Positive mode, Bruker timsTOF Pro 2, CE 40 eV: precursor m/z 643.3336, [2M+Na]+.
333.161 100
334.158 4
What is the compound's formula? C16H26N2O2S.
